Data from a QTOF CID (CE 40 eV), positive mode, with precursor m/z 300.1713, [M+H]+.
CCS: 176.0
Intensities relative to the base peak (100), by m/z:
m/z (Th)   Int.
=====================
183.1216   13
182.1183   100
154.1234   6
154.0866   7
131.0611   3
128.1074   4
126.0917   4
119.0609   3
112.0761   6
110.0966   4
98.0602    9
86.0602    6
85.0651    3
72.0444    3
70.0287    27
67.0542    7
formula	C17H21N3O2
smiles	O=C(CCn1cnc2ccccc21)N1CCOC(C2CC2)C1
